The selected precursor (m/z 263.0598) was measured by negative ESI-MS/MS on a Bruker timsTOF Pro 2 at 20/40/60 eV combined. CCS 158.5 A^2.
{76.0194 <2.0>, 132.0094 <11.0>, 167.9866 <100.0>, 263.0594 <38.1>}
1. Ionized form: [M-H]-
2. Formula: C13H13ClN2O2
3. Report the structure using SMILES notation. N#CC1(C(=O)Nc2ccc(Cl)cc2O)CCCC1
4. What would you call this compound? N-(4-chloro-2-hydroxyphenyl)-1-cyanocyclopentane-1-carboxamide
